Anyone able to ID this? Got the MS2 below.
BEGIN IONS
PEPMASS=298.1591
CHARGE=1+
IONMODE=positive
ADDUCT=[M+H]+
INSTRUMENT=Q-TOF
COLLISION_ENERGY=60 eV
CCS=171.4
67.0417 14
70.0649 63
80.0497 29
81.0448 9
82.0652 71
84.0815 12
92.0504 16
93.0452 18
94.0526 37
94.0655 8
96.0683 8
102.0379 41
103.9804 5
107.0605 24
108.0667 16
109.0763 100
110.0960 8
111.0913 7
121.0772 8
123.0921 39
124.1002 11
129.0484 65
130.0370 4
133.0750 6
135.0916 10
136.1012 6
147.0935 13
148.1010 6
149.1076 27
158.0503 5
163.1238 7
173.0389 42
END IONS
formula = C14H23N3O2S
name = N,N-bis(cyclopropylmethyl)-2-(propan-2-yl)-1H-imidazole-4-sulfonamide
smiles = CC(C)c1nc(S(=O)(=O)N(CC2CC2)CC2CC2)c[nH]1
